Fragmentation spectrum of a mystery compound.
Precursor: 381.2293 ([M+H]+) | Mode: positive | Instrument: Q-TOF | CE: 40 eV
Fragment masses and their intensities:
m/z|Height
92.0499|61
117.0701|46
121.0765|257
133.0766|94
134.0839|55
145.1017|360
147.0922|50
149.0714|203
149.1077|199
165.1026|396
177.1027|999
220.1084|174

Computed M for [M+H]+: 381.2293 - 1.0073 = 380.2220
Of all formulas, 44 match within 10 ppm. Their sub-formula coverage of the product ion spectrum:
C19H29FN4O3 -0.9 ppm, 100%
C22H28N4O2 +2.1 ppm, 100%
C20H33N2O3P -2.3 ppm, 94%
C21H33ClN2O2 -2.7 ppm, 94%
C19H32N4O2S -6.8 ppm, 100%
Parsimony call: C22H28N4O2 (+2.1 ppm, RDBE 11) beats C19H29FN4O3, which covers the fragments equally but needs more heteroatom kinds.
The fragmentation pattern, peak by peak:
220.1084 C11H14N3O2+, loss of C11H15N
177.1027 C10H13N2O+, loss of C12H16N2O
165.1026 C9H13N2O+, loss of C13H16N2O
149.1077 C9H13N2+, loss of C13H16N2O2
149.0714 C8H9N2O+, loss of C14H20N2O
145.1017 C11H13+, loss of C11H16N4O2
133.0766 C8H9N2+, loss of C14H20N2O2
121.0765 C7H9N2+, loss of C15H20N2O2
92.0499 C6H6N+, loss of C16H23N3O2
Give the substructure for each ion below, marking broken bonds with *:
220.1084 *C(=O)NCc1cccnc1N1CCOCC1
177.1027 *Cc1cccnc1N1CCOCC1
165.1026 *c1cccnc1N1CCOCC1
145.1017 *C1CC(C)(C)c2ccccc21
These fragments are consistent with 3-(3,3-dimethyl-2,3-dihydro-1H-inden-1-yl)-1-{[2-(morpholin-4-yl)pyridin-3-yl]methyl}urea, C22H28N4O2 (CC1(C)CC(NC(=O)NCc2cccnc2N2CCOCC2)c2ccccc21).
